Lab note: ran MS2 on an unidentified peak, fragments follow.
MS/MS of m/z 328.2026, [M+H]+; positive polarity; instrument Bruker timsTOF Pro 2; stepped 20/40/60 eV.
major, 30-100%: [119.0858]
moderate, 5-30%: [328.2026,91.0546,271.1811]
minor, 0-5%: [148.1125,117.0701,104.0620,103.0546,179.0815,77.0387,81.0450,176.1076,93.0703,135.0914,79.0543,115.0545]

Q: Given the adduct [M+H]+, what is the neutral mass? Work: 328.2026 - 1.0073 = 327.1953 Da.
Accurate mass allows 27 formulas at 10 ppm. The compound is C19H25N3O2 (+2.0 ppm, 9 rings plus double bonds).
Which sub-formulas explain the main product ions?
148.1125 C10H14N+, loss of C9H12N2O2
119.0858 C9H11+, loss of C10H15N3O2
117.0701 C9H9+, loss of C10H17N3O2
91.0546 C7H7+, loss of C12H19N3O2; benzyl/tropylium
Here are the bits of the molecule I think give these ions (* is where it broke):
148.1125 *N(C)Cc1cccc(C)c1C
119.0858 *Cc1cccc(C)c1C
117.0701 *Cc1cccc(C)c1C
Hence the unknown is Cc1cccc(CN(C)C(=O)C2CCCOC2c2cn[nH]c2)c1C, corresponding to C19H25N3O2.
Isomers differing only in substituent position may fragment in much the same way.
